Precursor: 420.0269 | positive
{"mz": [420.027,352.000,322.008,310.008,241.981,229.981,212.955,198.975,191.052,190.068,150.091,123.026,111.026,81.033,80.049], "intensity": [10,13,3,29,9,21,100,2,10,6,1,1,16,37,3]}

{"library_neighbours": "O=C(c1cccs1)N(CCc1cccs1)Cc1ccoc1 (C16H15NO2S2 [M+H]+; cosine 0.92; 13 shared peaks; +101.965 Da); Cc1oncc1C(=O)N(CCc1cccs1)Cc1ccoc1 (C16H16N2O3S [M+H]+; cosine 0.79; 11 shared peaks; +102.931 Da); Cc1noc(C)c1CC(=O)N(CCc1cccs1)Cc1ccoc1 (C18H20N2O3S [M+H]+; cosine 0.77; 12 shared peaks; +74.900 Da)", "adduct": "[M+H]+", "formula": "C19H18BrNO3S", "smiles": "COc1ccc(Br)c(C(=O)N(CCc2cccs2)Cc2ccoc2)c1", "instrument": "Orbitrap ID-X", "collision_energy": "NCE 20"}
